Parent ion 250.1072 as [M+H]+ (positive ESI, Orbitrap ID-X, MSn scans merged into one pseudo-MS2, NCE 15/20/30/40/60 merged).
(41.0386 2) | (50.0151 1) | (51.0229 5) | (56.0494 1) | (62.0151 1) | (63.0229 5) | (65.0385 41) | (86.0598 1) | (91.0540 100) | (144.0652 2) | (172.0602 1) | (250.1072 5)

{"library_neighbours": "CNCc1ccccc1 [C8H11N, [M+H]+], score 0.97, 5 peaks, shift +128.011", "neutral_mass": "249.1001", "formula": "C13H15NO4", "fragments": "91.0540 C7H7+, 51.0229 C4H3+", "smiles": "CC1OCC(=O)N(Cc2ccccc2)C1C(=O)O"}
